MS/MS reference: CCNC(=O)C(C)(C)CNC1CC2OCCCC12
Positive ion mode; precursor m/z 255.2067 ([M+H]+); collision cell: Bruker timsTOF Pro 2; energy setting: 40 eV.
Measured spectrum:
strong (>30%): 83.049 96.081
medium (5-30%): 98.096 111.081 116.107 140.107
weak (<5%): 77.038 81.057 88.075 91.054 122.097 128.108
CCS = 161.0
